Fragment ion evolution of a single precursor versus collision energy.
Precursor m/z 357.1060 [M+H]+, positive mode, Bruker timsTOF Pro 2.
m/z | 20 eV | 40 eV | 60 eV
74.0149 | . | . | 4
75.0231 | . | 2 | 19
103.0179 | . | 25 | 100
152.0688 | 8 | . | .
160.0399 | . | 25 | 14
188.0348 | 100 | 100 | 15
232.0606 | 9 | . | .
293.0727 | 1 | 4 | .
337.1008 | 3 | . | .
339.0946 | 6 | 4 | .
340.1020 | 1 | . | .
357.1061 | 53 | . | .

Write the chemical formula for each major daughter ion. 160.0399 C9H6NO2+; 103.0179 C7H3O+; 75.0231 C6H3+. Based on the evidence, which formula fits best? C16H15F3N2O4. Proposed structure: CC1OCCN(C(=O)c2ccc3c(c2)C(=O)N(C)C3=O)C1C(F)(F)F.
